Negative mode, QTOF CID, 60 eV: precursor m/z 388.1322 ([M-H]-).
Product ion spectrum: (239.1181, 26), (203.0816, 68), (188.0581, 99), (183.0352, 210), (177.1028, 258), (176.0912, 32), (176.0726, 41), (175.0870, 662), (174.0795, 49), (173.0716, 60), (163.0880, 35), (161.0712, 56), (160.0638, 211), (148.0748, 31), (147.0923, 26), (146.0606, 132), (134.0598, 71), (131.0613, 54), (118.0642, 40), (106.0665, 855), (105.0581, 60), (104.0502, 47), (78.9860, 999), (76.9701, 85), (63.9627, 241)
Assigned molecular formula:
C19H23N3O4S
Output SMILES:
Cc1ccc(NC(=O)CN(C)C(=O)c2ccc(C)c(NS(C)(=O)=O)c2)cc1
